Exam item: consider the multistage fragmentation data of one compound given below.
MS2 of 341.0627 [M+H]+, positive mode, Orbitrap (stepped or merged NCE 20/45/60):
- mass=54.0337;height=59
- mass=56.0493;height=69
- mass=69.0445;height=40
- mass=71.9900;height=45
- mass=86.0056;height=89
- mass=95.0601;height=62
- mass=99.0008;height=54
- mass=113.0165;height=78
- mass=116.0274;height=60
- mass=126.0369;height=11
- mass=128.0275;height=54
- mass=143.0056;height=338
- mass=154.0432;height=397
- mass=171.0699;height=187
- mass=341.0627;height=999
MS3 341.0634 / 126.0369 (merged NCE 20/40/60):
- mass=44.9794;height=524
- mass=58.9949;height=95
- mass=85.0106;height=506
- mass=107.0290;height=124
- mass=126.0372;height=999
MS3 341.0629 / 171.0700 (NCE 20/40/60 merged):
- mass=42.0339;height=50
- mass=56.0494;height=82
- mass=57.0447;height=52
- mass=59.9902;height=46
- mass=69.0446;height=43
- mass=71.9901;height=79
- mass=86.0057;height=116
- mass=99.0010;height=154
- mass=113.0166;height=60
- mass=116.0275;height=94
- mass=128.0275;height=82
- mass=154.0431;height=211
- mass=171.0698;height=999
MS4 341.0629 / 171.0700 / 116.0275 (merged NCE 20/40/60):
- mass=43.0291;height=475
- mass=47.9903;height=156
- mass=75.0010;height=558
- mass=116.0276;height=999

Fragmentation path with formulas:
C14H15ClFN4OS+, minus C8H4ClFO gives C6H11N4S+, minus C3H5N gives C3H6N3S+
Which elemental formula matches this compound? C14H14ClFN4OS. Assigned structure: s1c(C)nnc1N1CC(NC(=O)Cc2c(F)cccc2Cl)C1.
